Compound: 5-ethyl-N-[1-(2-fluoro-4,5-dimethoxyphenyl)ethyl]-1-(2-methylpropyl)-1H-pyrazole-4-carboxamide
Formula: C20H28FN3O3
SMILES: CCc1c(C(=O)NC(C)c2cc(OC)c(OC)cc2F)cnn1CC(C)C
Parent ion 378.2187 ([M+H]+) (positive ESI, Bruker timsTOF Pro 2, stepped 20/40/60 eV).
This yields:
+++ (over 30%): 183.082; 378.220
++ (5 to 30%): 97.076; 123.056; 140.082; 152.064; 168.059; 322.156
+ (up to 5%): 69.045; 103.055; 139.056; 153.035; 179.118; 196.145
CCS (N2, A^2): 202.2
